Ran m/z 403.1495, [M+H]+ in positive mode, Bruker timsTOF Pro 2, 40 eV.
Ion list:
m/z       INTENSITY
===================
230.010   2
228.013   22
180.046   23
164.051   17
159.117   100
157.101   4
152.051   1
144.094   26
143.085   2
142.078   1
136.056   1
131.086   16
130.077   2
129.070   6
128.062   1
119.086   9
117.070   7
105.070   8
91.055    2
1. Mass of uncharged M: 402.1413
2. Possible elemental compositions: C22H27O3PS (+0.9 ppm), C21H23FN2O3S (+2.2 ppm), C9H23F5N8S2 (+3.7 ppm), C13H27N2O10P (+4.7 ppm), C18H25ClF2N4S (-8.5 ppm); 157 CHNOPSFCl formulas within 10 ppm
3. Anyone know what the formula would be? C21H23FN2O3S
4. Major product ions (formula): 228.013 C9H7FNO3S+, 164.051 C9H7FNO+, 159.117 C12H15+, 144.094 C11H12+, 129.070 C10H9+, 119.086 C9H11+, 117.070 C9H9+, 105.070 C8H9+
5. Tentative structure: c1cc(C)c(C)c(C2CCCN2S(=O)(=O)c2cc3c(cc2F)NC(=O)CC3)c1
6. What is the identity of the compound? 6-{[2-(2,3-dimethylphenyl)pyrrolidin-1-yl]sulfonyl}-7-fluoro-1,2,3,4-tetrahydroquinolin-2-one
